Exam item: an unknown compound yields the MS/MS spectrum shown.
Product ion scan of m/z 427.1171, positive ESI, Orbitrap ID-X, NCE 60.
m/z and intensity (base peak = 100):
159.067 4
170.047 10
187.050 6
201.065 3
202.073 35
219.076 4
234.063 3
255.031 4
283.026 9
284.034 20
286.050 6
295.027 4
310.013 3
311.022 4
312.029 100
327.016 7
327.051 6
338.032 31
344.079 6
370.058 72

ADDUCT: [M+H]+
NEUTRAL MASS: 426.1095
PRECURSOR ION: C21H20ClN4O4+
FRAGMENTS: 370.058 C18H13ClN3O4+; 344.079 C17H15ClN3O3+; 338.032 C17H9ClN3O3+; 283.026 C15H8ClN2O2+; 187.050 C10H7N2O2+
FORMULA: C21H19ClN4O4
RDBE: 14
CLASS: Quinolines and derivatives / Quinoline carboxamides
GROUPS: amide, methoxy, urea, benzene ring, pyridine, aryl chloride
SMILES: COc1cc2nccc(Oc3ccc(NC(=O)NC4CC4)c(Cl)c3)c2cc1C(N)=O
NAME: Lenvatinib
